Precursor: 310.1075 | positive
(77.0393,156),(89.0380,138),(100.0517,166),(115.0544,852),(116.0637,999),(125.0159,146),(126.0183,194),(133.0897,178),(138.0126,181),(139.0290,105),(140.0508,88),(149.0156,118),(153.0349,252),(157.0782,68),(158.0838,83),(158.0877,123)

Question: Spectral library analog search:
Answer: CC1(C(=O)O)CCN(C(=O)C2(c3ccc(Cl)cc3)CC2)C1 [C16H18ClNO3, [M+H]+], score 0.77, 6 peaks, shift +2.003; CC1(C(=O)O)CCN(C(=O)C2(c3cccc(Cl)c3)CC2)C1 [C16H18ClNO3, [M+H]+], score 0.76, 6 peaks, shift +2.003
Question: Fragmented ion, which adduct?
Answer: [M+H]+
Question: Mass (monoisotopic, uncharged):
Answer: 309.0993
Question: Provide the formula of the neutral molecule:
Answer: C13H16ClN5O2
Question: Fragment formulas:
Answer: 133.0897 C9H11N+; 125.0159 C7H6Cl+; 116.0637 C9H8+; 115.0544 C9H7+; 77.0393 C6H5+
Question: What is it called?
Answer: N-[1-(4-chlorophenyl)-1-methoxypropan-2-yl]-2-(1H-1,2,3,4-tetrazol-1-yl)acetamide
Question: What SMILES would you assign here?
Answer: c1cc(Cl)ccc1C(OC)C(C)NC(=O)Cn1cnnn1
Question: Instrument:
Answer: Bruker timsTOF Pro 2
Question: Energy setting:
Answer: 60 eV
Question: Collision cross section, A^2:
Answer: 166.0
